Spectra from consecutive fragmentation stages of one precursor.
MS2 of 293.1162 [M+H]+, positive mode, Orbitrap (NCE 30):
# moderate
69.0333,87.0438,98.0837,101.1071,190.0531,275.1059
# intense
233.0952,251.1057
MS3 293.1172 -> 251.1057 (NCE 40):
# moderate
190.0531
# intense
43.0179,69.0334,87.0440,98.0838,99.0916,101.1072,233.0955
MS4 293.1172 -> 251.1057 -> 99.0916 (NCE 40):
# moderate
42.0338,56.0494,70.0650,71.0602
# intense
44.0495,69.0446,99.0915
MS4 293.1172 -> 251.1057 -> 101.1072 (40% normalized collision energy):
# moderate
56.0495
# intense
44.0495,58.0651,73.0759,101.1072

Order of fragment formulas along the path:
C11H21N2O5S+ -(C2H2O)-> C9H19N2O4S+ -(C4H8O4S)-> C5H11N2+
C11H21N2O5S+ -(C2H2O)-> C9H19N2O4S+ -(C4H6O4S)-> C5H13N2+
{"formula": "C11H20N2O5S", "smiles": "CC(=O)N1CCCN(S(=O)(=O)CCCC(=O)O)CC1"}
